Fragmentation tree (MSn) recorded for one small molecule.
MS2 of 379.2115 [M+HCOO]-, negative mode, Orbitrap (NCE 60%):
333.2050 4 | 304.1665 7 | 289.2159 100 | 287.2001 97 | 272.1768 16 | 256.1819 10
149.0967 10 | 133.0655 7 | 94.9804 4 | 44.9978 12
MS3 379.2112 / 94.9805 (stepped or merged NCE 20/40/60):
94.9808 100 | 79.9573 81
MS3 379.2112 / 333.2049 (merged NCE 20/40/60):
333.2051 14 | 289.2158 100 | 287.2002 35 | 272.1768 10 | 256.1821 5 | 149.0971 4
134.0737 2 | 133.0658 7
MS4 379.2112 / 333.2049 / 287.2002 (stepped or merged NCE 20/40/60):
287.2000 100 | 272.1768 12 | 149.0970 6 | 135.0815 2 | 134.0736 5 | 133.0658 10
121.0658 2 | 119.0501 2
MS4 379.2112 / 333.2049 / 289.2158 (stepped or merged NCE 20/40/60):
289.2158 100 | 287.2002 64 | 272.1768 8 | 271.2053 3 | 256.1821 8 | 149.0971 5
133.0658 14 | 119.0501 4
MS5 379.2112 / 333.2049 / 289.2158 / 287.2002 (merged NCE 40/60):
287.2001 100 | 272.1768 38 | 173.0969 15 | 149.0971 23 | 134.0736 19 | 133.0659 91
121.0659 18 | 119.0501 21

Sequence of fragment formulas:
C21H31O6-, minus CH2O2 gives C20H29O4-, minus CH2O2 gives C19H27O2-
C21H31O6-, minus CH2O2 gives C20H29O4-, minus CO2 gives C19H29O2-, minus H2 gives C19H27O2-
1. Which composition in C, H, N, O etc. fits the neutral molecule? C20H30O4
2. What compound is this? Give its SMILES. CC1C2=CC(=O)OC2(O)CC2C1CCC1C(C)(C)CCC(O)C21C
